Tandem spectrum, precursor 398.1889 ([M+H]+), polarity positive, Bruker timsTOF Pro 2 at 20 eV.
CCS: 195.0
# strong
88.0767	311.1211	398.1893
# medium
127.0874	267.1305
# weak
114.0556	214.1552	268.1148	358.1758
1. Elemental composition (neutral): C19H25F2N3O4
2. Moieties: amide, urea, benzene ring, piperidine, morpholine
3. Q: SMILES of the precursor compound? O=C(Cc1ccc(OC(F)F)cc1)N1CCC(NC(=O)N2CCOCC2)CC1
4. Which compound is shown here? N-(1-{2-[4-(difluoromethoxy)phenyl]acetyl}piperidin-4-yl)morpholine-4-carboxamide
